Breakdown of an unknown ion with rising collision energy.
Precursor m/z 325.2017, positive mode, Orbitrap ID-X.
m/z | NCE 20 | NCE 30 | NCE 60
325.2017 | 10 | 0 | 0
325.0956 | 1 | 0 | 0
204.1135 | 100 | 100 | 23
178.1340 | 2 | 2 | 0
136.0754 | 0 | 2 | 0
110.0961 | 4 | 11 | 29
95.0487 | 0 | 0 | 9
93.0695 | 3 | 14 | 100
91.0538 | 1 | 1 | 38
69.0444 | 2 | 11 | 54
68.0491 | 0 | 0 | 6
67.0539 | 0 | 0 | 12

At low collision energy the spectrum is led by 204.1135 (C11H14N3O+); at high energy, 93.0695 (C7H9+) takes over.
- Ionized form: [M+H]+
- Which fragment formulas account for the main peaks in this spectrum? 204.1135 C11H14N3O+; 110.0961 C7H12N+; 93.0695 C7H9+; 91.0538 C7H7+; 69.0444 C3H5N2+; 67.0539 C5H7+
- Candidate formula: C19H24N4O
- Inferred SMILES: Cc1ccc(NC(=O)N2C3CCC2CC(n2cccn2)C3)cc1C
